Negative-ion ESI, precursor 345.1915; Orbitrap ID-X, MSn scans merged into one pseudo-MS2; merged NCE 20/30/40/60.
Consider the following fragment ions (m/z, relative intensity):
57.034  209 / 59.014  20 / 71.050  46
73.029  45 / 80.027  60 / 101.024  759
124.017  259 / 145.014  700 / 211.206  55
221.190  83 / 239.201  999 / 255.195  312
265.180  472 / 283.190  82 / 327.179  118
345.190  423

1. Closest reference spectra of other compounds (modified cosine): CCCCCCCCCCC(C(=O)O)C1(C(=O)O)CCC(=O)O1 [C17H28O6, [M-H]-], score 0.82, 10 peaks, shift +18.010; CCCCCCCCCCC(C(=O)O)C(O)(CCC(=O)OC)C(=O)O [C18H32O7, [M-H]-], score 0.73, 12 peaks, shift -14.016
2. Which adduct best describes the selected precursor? [M-H]-
3. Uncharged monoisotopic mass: 346.1992
4. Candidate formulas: C17H30O7 (-1.1 ppm), C16H25F3N4O (+2.1 ppm), C10H27FN6O6 (+3.4 ppm), C18H26N4O3 (-5.0 ppm); 16 CHNOPSFCl formulas within 5 ppm
5. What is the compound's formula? C17H30O7
6. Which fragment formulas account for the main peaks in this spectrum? 265.180 C16H25O3-, 255.195 C15H27O3-, 239.201 C15H27O2-, 145.014 C5H5O5-, 101.024 C4H5O3-
7. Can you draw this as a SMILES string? CCCCCCCCCCC(C(=O)O)C(O)(CCC(=O)O)C(=O)O
8. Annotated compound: (3S,4S)-3-hydroxytetradecane-1,3,4-tricarboxylic acid
9. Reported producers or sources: Artemisia granatensis
